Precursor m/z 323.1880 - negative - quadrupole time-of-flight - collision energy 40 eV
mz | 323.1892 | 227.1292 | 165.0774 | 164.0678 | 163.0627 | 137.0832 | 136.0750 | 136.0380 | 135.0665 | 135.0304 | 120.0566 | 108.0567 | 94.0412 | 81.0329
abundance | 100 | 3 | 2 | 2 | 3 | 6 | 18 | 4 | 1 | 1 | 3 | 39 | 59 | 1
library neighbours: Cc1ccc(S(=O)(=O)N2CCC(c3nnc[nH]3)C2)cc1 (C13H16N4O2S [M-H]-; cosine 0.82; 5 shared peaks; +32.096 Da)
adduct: [M-H]-
neutral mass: 324.1950
formula: C19H24N4O
fragments: 136.0750 C8H10NO-, 108.0567 C5H6N3-, 94.0412 C4H4N3-
rdbe: 10
smiles: Cc1cccc(C2(C(=O)N3CCC(c4nnc[nH]4)C3)CCCC2)c1
